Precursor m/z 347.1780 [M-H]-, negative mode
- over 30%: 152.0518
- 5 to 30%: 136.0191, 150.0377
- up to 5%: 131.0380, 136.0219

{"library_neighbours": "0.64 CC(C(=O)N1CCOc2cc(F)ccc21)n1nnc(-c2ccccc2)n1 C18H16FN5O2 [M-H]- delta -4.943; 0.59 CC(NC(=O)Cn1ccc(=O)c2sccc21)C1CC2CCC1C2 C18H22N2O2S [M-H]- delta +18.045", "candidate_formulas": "C19H25FN2O3 (+1.0 ppm), C16H30Cl2N4 (+1.5 ppm), C16H26F2N2O4 (-2.3 ppm), C19H28N2O2S (-5.4 ppm), C17H25ClN6 (+6.8 ppm); 38 CHNOPSFCl formulas within 10 ppm", "formula": "C19H25FN2O3", "fragments": "152.0518 C8H7FNO-, 150.0377 C8H5FNO-, 136.0219 C7H3FNO-", "name": "N-[4-(6-fluoro-3,4-dihydro-2H-1,4-benzoxazin-4-yl)-4-oxobutan-2-yl]cyclohexanecarboxamide", "smiles": "CC(CC(=O)N1CCOc2ccc(F)cc21)NC(=O)C1CCCCC1", "instrument": "Bruker timsTOF Pro 2", "collision_energy": "40 eV", "ccs": "182.2"}
